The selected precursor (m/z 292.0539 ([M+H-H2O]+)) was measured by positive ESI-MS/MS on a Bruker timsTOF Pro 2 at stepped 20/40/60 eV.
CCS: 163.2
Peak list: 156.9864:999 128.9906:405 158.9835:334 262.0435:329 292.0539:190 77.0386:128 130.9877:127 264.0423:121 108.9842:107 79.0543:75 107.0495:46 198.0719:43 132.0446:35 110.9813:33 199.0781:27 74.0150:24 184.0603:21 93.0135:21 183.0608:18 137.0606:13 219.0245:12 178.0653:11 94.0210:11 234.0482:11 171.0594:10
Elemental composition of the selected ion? C15H12ClFNO2+
Identify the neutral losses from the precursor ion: CH2O (formaldehyde) to 262.0435
Any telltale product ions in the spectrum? 77.0386 = phenyl
Candidate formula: C15H13ClFNO3
Inferred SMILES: COc1ccc(NC(=O)c2cccc(Cl)c2F)cc1CO
